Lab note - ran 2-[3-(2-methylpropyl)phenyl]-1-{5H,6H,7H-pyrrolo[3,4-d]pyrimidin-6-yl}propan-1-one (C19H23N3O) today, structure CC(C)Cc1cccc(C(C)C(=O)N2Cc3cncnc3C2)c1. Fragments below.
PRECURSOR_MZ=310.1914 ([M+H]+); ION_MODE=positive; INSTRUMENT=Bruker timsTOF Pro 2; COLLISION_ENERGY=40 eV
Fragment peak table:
mass | rel_int
68.0504 | 4
91.0549 | 11
94.0533 | 4
95.0609 | 24
105.0455 | 4
105.0706 | 28
117.0702 | 4
119.0859 | 44
120.0563 | 12
122.0718 | 52
133.1016 | 3
161.1328 | 100
Ion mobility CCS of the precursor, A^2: 186.0
